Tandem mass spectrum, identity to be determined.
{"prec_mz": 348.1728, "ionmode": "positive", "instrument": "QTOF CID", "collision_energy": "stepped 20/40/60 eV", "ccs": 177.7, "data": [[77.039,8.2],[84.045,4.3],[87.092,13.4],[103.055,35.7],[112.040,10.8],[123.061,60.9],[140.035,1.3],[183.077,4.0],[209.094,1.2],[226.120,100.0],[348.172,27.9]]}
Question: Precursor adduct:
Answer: [M+H]+
Question: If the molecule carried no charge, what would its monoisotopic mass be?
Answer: 347.1645
Question: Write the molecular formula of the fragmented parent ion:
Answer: C18H23FN3O3+
Question: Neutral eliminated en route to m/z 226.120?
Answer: C8H7F
Question: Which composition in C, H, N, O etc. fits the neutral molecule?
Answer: C18H22FN3O3
Question: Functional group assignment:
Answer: amide; imide; tertiary amine; benzene ring; piperazine; aryl fluoride
Question: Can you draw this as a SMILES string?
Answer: CC(c1ccccc1F)N1CCN(C(=O)CN2C(=O)CCC2=O)CC1
